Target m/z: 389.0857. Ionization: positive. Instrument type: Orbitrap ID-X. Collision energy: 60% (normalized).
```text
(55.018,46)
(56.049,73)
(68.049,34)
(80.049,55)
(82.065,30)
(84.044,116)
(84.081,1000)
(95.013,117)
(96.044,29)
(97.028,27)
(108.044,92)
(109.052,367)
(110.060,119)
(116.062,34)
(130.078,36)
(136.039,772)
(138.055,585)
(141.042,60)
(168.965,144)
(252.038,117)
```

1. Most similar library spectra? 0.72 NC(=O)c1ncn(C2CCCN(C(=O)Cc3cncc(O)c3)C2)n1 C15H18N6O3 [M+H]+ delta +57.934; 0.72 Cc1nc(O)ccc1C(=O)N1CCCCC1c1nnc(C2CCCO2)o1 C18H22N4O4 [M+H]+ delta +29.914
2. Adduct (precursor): [M+H]+
3. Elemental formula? C19H21BrN2O2
4. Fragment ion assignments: 138.055 C7H8NO2+, 136.039 C7H6NO2+, 84.081 C5H10N+
5. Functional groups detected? amide; benzene ring; pyridine; piperidine; aryl bromide
6. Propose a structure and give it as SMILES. c1ccc(Br)c(CC2CCCCN2C(=O)c2ccc(=O)n(C)c2)c1
